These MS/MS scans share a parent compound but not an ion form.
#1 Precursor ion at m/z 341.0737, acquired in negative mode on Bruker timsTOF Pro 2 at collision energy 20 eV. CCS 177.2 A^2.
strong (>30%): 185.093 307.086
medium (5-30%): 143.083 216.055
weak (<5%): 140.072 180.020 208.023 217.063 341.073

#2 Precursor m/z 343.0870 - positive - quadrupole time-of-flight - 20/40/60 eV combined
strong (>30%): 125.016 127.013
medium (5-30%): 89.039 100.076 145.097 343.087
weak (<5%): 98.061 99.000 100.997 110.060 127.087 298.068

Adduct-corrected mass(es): 342.0810 from 341.0737 as [M-H]-; 342.0797 from 343.0870 as [M+H]+.
Give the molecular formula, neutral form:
C15H19ClN2O3S
Which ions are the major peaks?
from the [M+H]+ precursor, 145.097 C6H13N2O2+, 125.016 C7H6Cl+, 100.076 C5H10NO+, 89.039 C7H5+
Best-matching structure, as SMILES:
NC(=O)C1(O)CCN(C(=O)CSCc2ccc(Cl)cc2)CC1
